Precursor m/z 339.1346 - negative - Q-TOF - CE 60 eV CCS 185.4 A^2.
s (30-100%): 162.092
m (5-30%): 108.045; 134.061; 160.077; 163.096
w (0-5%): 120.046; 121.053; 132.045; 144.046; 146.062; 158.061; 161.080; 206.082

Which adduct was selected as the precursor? [M-H]-
Which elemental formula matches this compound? C19H20N2O4
Main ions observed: 162.092 C10H12NO-; 160.077 C10H10NO-; 134.061 C8H8NO-
What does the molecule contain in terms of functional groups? ester; amide; benzene ring; pyridine
Structure, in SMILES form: NC(=O)c1cccc(COC(=O)c2cc3c([nH]c2=O)CCCCC3)c1
